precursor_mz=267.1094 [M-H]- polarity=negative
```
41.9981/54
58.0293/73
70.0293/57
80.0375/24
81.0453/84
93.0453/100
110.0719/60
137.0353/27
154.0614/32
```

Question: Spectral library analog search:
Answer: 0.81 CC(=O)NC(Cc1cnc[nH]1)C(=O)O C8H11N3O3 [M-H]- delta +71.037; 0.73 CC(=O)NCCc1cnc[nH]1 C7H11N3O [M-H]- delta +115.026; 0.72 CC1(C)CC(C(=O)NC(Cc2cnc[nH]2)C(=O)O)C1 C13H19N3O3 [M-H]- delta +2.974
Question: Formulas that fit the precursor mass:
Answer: C9H18F2N4OS (-1.0 ppm), C11H16N4O4 (-1.8 ppm), C13H23Cl2F (+2.2 ppm), C10H20O8 (+3.2 ppm), C11H19ClF2N2O (+4.8 ppm); 8 CHNOPSFCl formulas within 5 ppm
Question: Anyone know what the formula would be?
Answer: C11H16N4O4
Question: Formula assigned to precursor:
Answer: C11H15N4O4-
Question: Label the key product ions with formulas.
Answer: 110.0719 C5H8N3-; 93.0453 C5H5N2-; 81.0453 C4H5N2-; 70.0293 C3H4NO-; 58.0293 C2H4NO-
Question: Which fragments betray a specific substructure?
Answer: 41.9981 = cyanate
Question: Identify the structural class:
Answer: Hybrid peptides
Question: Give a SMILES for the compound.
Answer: CC(=O)NCCC(=O)NC(Cc1cnc[nH]1)C(=O)O
Question: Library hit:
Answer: Acetylcarnosine
Question: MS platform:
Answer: Orbitrap ID-X
Question: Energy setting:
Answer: 60% (normalized)
